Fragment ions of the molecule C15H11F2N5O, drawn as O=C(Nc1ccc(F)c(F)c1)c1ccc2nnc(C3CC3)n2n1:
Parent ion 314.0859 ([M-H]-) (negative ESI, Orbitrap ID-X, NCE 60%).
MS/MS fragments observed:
Product m/z  rel_int
159.0667  100
64.0187  13
132.0560  11
78.0217  6
90.0343  4
89.0139  3
